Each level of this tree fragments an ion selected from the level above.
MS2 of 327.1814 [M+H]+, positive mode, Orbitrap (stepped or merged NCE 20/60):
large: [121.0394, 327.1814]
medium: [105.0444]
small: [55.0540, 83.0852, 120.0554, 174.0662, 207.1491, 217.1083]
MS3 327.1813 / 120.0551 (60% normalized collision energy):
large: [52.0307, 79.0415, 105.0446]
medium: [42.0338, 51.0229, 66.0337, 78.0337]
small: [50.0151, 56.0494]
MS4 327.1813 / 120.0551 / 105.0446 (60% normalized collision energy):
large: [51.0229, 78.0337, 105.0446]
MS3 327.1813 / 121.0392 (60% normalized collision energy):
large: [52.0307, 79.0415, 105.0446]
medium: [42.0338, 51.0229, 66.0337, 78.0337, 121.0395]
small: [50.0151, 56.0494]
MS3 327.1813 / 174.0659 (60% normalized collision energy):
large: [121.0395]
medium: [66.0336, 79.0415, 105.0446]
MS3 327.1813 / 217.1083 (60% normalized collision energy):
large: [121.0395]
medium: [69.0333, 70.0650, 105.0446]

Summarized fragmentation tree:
C18H23N4O2+, minus C12H17NO2 gives C6H6N3+, minus HN gives C6H5N2+
C18H23N4O2+, minus C12H18N2O gives C6H5N2O+
C18H23N4O2+, minus C9H15NO gives C9H8N3O+
C18H23N4O2+, minus C7H10O gives C11H13N4O+
{"formula": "C18H22N4O2", "smiles": "N1(C(=O)CC2CCCC2)CCC(c2nc(-c3ccncc3)no2)C1", "name": "2-CYCLOPENTYL-1-{3-[3-(PYRIDIN-4-YL)-1,2,4-OXADIAZOL-5-YL]PYRROLIDIN-1-YL}ETHAN-1-ONE"}
